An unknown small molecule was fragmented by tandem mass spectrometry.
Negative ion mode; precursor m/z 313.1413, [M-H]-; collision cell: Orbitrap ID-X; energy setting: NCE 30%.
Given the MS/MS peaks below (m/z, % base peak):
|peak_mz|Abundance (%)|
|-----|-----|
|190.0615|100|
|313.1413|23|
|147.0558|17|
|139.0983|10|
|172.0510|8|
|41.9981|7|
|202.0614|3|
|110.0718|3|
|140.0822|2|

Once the [M-H]- adduct is accounted for, M = 313.1413 + 1.0073 = 314.1486 Da.
My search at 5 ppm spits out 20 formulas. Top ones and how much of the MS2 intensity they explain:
C12H22ClF3N4 +0.2 ppm, 94%
C10H19ClN10 +1.0 ppm, 27%
C15H18N6O2 -1.7 ppm, 100%
C10H21F3N6S -4.7 ppm, 77%
Evidence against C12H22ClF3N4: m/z 41.9981 is matched only by CNO- from C15H18N6O2.
C15H18N6O2 (-1.7 ppm, RDBE 10) gives the best fit to the product ions.
Interpretation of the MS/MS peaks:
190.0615 C9H8N3O2-, loss of C6H9N3
172.0510 C9H6N3O-, loss of C6H11N3O
147.0558 C8H7N2O-, loss of C7H10N4O
139.0983 C6H11N4-, loss of C9H6N2O2
41.9981 CNO-, loss of C14H17N5O; cyanate
Substructure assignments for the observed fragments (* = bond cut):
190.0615 *NC(=O)c1ccc2[nH]c(=O)n(C)c2c1
147.0558 *c1ccc2[nH]c(=O)n(C)c2c1
139.0983 *NCc1nc(C(C)C)n[nH]1
The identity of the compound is CC(C)c1n[nH]c(CNC(=O)c2ccc3[nH]c(=O)n(C)c3c2)n1, formula C15H18N6O2.
